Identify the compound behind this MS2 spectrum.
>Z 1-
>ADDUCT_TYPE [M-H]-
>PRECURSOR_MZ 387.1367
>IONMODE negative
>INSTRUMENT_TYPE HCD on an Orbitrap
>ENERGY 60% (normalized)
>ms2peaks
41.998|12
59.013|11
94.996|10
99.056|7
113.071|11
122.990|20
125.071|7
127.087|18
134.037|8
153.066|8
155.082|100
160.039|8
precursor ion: C20H23N2O4S-
fragments: 160.039 C9H6NO2-, 155.082 C7H11N2O2-, 153.066 C7H9N2O2-, 127.087 C6H11N2O-, 122.990 C6H3OS-, 113.071 C5H9N2O-, 94.996 C5H3S-, 41.998 CNO-
formula: C20H24N2O4S
rdbe: 10
smiles: c1(OC)ccc(C(O)CNC(=O)C2CCCN2C(=O)Cc2cccs2)cc1
